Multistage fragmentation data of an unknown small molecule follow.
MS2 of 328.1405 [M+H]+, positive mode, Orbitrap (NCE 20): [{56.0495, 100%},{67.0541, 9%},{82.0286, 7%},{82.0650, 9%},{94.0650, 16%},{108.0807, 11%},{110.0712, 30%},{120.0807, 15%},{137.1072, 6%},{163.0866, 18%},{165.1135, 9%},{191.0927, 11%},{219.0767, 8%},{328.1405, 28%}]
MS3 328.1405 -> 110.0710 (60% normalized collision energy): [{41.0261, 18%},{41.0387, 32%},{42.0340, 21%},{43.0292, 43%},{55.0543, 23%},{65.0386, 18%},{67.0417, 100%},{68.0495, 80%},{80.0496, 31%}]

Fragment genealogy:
C16H18N5O3+ -(C11H10N2O3)-> C5H8N3+
Molecular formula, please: C16H17N5O3
Output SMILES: O=C(Nc1ccc2c(c1)OCO2)N1CC(n2cc(C3CC3)nn2)C1
